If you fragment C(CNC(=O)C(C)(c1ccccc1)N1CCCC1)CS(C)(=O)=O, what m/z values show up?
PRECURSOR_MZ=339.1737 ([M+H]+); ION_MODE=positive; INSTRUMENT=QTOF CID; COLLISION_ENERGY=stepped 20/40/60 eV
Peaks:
[72.0808   34.6; 77.0386   7.7; 91.0543   3.6; 103.0544   100.0; 121.0320   9.9; 131.0494   6.2; 132.0808   6.7; 174.1284   35.4; 240.1056   19.7; 268.1006   37.6; 270.0988   3.0; 339.1739   43.0]
CCS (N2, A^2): 175.9
